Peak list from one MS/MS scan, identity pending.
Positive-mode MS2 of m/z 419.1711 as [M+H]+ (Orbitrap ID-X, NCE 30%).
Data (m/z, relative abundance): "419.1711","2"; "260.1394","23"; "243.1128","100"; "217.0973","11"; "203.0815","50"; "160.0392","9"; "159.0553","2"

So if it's [M+H]+, the molecule itself is 419.1711 - 1.0073 = 418.1638 Da.
5 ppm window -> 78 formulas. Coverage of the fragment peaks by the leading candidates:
C13H20F2N10O4 +0.3 ppm, 100%
C23H22N4O4 -0.7 ppm, 100%
C18H23ClN8O2 +1.4 ppm, 100%
C17H23N8O3P +1.8 ppm, 100%
Fragment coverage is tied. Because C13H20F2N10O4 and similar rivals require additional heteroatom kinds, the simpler C23H22N4O4 is chosen (-0.7 ppm; RDBE 15).
Fragment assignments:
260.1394 C14H18N3O2+, loss of C9H5NO2
243.1128 C14H15N2O2+, loss of C9H8N2O2
217.0973 C12H13N2O2+, loss of C11H10N2O2
203.0815 C11H11N2O2+, loss of C12H12N2O2
160.0392 C9H6NO2+, loss of C14H17N3O2
Parts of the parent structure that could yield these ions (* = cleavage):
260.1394 *NCCn1nc(-c2ccc(OCC)cc2)ccc1=O
243.1128 *CCn1nc(-c2ccc(OCC)cc2)ccc1=O
217.0973 *n1nc(-c2ccc(OCC)cc2)ccc1=O
203.0815 *CCNC(=O)Cc1noc2ccccc12
Formula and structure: C23H22N4O4; CCOc1ccc(-c2ccc(=O)n(CCNC(=O)Cc3noc4ccccc34)n2)cc1
